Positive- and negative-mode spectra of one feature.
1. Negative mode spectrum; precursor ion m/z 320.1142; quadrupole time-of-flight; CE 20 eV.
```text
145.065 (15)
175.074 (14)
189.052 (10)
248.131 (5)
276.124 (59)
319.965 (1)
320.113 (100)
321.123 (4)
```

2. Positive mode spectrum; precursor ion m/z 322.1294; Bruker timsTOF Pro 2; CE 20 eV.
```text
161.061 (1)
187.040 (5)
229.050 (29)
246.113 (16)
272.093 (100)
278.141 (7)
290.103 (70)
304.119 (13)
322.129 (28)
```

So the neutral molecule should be 321.1215 from 320.1142 as [M-H]-; 321.1221 from 322.1294 as [M+H]+.
Question: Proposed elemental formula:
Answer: C16H19NO6
Question: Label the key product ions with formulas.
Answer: from the [M+H]+ precursor, 304.119 C16H18NO5+; 290.103 C15H16NO5+; 272.093 C15H14NO4+; 246.113 C14H16NO3+; 229.050 C13H9O4+
Question: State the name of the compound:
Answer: 2-(1,3-dioxaindan-4-yl)-1-(2-methoxyethyl)-6-oxopiperidine-3-carboxylic acid
Question: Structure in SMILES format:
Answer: O1COc2c1cccc2C1C(C(=O)O)CCC(=O)N1CCOC
